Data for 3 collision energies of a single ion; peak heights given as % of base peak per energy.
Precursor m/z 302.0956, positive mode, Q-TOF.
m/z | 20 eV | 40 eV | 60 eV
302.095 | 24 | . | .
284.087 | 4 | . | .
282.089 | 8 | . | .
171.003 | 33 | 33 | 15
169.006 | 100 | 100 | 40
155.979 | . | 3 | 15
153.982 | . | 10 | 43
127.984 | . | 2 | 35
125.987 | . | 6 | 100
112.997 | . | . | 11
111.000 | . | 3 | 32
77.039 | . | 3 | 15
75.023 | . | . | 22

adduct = [M+H]+
fragments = 125.987 C6H3ClO+, 111.000 C6H4Cl+, 77.039 C6H5+, 75.023 C6H3+
formula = C14H17ClFNO3
smiles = COc1cccc(Cl)c1C(=O)N1CCCC(F)(CO)C1
